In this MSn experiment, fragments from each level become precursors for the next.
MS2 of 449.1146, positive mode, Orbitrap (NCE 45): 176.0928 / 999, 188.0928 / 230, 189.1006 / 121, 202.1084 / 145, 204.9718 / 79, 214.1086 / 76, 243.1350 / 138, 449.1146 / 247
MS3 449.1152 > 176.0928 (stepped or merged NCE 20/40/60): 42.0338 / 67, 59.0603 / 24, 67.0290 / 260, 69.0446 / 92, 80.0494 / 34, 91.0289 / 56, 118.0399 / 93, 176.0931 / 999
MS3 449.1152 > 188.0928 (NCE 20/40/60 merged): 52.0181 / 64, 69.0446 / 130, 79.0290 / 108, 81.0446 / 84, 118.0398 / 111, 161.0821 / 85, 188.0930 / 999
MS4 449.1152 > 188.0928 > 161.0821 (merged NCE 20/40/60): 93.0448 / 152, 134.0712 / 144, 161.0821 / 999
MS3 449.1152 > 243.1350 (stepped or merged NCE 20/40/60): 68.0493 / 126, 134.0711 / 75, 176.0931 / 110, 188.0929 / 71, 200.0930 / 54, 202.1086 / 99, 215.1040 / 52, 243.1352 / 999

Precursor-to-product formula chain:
C19H22ClN6O3S+ -(C11H12ClNO3S)-> C8H10N5+
C19H22ClN6O3S+ -(C10H12ClNO3S)-> C9H10N5+ -(CHN)-> C8H9N4+
C19H22ClN6O3S+ -(C7H7ClO3S)-> C12H15N6+
Which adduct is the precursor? [M+H]+. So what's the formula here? C19H21ClN6O3S. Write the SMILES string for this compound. COc1ccc(S(=O)(=O)N2CCN(c3cc(-n4cccn4)nc(C)n3)CC2)cc1Cl.
